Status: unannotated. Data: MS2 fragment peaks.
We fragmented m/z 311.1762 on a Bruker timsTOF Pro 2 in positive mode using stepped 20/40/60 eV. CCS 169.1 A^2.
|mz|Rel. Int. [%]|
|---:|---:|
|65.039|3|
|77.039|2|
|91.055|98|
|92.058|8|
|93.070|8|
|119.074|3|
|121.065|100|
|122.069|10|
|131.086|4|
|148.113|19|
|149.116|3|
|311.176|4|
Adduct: [M+H]+
Formula: C19H22N2O2
Smiles: COc1ccccc1CNC(=O)NCC1(c2ccccc2)CC1
